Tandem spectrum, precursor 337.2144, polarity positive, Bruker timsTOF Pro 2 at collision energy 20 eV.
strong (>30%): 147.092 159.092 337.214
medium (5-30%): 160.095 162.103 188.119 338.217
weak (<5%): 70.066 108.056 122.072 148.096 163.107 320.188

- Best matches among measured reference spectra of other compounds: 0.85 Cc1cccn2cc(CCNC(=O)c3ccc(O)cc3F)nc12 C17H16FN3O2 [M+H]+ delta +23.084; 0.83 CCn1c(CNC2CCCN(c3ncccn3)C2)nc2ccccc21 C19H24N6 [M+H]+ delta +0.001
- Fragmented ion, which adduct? [M+H]+
- Neutral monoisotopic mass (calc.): 336.2062
- Elemental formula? C19H24N6
- Which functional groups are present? secondary amine, benzene ring, piperidine, imidazole, pyrimidine
- Give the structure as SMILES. CCn1c(CNC2CCN(c3ncccn3)CC2)nc2ccccc21
